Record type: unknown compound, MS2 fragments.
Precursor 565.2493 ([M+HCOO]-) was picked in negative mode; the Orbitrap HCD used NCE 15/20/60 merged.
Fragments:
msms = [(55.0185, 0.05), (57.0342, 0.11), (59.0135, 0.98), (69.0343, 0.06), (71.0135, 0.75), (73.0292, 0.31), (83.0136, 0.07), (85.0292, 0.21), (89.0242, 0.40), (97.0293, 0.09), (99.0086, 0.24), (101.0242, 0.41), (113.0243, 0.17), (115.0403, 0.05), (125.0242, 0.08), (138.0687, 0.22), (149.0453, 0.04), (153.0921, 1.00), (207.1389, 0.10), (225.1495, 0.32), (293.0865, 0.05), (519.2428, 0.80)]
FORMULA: C24H40O12
SMILES: C1(C)CC(=O)CC(C)(C)C1(O)C=CC(C)OC1OC(COC2OCC(O)C(O)C2O)C(O)C(O)C1O
REPORTED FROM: Alangium platanifolium
